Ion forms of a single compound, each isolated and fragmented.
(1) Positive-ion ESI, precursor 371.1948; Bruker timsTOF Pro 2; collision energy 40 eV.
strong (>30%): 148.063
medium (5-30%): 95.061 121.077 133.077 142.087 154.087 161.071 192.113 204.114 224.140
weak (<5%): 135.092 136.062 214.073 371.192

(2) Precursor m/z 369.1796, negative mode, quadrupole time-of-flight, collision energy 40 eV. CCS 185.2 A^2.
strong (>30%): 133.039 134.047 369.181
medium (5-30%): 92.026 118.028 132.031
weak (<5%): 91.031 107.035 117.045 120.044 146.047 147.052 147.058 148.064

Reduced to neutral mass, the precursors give 370.1875 from 371.1948 as [M+H]+, 370.1869 from 369.1796 as [M-H]-.
{"formula": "C17H22N8O2", "fragments": "from the [M-H]- precursor, 148.064 C6H6N5-, 134.047 C5H4N5-, 133.039 C7H5N2O-, 132.031 C5H2N5-", "smiles": "COCCN1C(=O)CC(CNc2ncnc3[nH]ncc23)C1c1cnn(C)c1"}
